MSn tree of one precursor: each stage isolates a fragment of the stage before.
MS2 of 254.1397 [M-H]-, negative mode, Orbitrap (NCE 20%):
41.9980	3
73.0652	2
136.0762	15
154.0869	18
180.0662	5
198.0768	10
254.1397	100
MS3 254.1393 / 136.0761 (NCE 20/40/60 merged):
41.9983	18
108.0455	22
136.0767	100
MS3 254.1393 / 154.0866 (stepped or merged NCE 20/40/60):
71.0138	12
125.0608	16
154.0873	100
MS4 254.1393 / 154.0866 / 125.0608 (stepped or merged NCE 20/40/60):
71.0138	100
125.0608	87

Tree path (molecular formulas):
C13H20NO4-, minus C5H10O3 gives C8H10NO-
C13H20NO4-, minus C5H8O2 gives C8H12NO2-, minus CH3N gives C7H9O2-
FORMULA	C13H21NO4
SMILES	CC(C)(C)OC(=O)N1CC(C2CC(C(=O)O)C2)C1
